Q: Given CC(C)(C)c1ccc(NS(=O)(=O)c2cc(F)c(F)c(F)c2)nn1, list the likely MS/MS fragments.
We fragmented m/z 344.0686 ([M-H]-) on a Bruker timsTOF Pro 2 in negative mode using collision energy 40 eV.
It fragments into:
150.1040(999) C8H12N3-
194.9736(204) C6H2F3O2S-
131.0116(182) C6H2F3-
344.0702(132) C14H13F3N3O2S-
328.0370(80) C13H9F3N3O2S-
147.0065(63)
264.0759(43)
280.1072(41)
170.0220(29)
106.0660(25) C7H8N-
